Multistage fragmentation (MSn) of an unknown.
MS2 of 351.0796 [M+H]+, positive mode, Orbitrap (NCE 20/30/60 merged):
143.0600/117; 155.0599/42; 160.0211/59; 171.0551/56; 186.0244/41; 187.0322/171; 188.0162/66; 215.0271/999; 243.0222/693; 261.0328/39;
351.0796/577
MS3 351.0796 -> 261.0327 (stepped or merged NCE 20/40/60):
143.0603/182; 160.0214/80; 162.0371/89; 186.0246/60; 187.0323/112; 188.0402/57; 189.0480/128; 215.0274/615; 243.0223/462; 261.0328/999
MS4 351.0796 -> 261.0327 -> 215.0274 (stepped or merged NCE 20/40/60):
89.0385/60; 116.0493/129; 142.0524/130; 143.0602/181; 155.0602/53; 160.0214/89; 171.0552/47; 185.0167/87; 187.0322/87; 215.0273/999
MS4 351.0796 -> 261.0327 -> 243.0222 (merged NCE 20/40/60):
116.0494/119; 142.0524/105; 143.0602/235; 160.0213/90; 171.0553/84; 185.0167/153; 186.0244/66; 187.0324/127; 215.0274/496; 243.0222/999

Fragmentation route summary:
C19H15N2O3S+ -(C7H6)-> C12H9N2O3S+ -(CH2O2)-> C11H7N2OS+
C19H15N2O3S+ -(C7H6)-> C12H9N2O3S+ -(H2O)-> C12H7N2O2S+
1. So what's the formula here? C19H14N2O3S
2. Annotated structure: Cc1cccc(OC(=O)c2sc3nc(-c4ccco4)ccc3c2N)c1
3. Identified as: 3-methylphenyl 3-amino-6-(2-furyl)thieno[2,3-b]pyridine-2-carboxylate
